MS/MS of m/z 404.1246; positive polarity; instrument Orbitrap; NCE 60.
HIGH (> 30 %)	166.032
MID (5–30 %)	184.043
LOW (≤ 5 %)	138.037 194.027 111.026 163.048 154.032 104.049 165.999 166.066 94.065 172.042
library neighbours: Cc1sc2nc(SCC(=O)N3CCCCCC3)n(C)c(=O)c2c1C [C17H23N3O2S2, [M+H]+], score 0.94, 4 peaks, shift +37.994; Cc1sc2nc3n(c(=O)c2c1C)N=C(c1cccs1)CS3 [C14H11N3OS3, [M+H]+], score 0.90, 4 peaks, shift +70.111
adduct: [M+H]+
candidate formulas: C17H20F3N3O3S (-1.1 ppm), C10H24Cl2N9O2P (+1.4 ppm), C17H17F4N3O4 (+4.5 ppm); 82 CHNOPSFCl formulas within 5 ppm
formula: C17H20F3N3O3S
precursor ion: C17H21F3N3O3S+
fragments: 184.043 C8H10NO2S+, 166.032 C8H8NOS+, 138.037 C7H8NS+
smiles: Cc1sc(NC(=O)Cn2nc(C(F)(F)F)cc2C)c(C(=O)OC(C)C)c1C
